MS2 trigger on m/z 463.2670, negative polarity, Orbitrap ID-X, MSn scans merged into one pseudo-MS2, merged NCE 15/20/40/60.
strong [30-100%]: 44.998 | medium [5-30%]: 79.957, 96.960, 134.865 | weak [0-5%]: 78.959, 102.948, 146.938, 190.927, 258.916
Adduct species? [M+HCOO]-. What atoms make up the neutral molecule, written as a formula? C21H34N6O3. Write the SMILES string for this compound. CCNc1cc(N2CCCC(CCC(=O)N3CCN(C(=O)OCC)CC3)C2)ncn1.
